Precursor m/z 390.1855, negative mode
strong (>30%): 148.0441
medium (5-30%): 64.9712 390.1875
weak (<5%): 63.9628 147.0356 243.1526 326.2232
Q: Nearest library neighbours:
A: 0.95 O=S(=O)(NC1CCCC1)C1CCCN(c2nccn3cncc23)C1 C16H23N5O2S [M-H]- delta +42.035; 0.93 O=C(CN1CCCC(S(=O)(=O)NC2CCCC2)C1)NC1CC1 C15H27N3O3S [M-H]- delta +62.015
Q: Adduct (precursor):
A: [M-H]-
Q: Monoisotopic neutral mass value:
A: 391.1930
Q: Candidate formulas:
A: C20H29N3O3S (-0.5 ppm), C15H30ClN7OS (+1.7 ppm), C16H31ClN5O2P (+6.1 ppm), C12H30FN5O6S (+6.9 ppm), C14H27FN7O3P (+7.9 ppm); 75 CHNOPSFCl formulas within 10 ppm
Q: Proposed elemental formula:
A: C20H29N3O3S
Q: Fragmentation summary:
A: 148.0441 C5H10NO2S-; 147.0356 C5H9NO2S-; 64.9712 HO2S-; 63.9628 O2S-
Q: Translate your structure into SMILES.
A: c1c(C(=O)N2CCCC(S(=O)(=O)NC3CCCC3)C2)ccc2c1N(C)CC2
Q: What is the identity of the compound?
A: N-cyclopentyl-1-(1-methyl-2,3-dihydro-1H-indole-6-carbonyl)piperidine-3-sulfonamide
Q: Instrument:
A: Bruker timsTOF Pro 2
Q: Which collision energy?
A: 40 eV
Q: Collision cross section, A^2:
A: 193.6
